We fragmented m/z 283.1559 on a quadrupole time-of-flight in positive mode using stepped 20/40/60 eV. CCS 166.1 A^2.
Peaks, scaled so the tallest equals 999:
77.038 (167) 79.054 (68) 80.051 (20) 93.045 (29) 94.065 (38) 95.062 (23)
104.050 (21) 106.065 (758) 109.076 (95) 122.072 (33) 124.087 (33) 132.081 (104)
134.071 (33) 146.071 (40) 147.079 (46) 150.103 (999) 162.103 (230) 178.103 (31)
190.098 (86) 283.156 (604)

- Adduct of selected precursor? [M+H]+
- Possible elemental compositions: C16H18N4O (+2.0 ppm), C11H18F4N4 (+6.6 ppm), C15H22O5 (+6.7 ppm); 19 CHNOPSFCl formulas within 10 ppm
- Identify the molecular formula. C16H18N4O
- Notable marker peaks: 77.038 = phenyl
- Canonical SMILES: Cc1ccnc(N(C)C2CCN(c3ccccc3)C2=O)n1
